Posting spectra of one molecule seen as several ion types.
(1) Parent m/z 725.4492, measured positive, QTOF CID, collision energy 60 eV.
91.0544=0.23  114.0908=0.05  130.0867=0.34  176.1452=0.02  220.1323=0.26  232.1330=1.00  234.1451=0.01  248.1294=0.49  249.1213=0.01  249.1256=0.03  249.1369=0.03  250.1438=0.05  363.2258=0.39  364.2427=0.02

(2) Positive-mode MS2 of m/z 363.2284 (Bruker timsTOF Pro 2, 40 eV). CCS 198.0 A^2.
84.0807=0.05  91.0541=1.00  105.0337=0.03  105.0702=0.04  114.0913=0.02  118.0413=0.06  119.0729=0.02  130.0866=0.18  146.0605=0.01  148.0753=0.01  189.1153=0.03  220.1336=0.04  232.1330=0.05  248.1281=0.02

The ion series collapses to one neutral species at 362.2210 from 725.4492 as [2M+H]+; 362.2211 from 363.2284 as [M+H]+.
Formula:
C20H30N2O4
Major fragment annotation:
from the [M+H]+ precursor, 232.1330 C14H18NO2+, 130.0866 C6H12NO2+, 118.0413 C8H6O+, 91.0541 C7H7+, 84.0807 C5H10N+
Chemical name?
2-[N-(butan-2-yl)-1-{4-[(2,6-dimethylmorpholin-4-yl)methyl]phenyl}formamido]acetic acid
Structure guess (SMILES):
CCC(C)N(CC(=O)O)C(=O)c1ccc(CN2CC(C)OC(C)C2)cc1
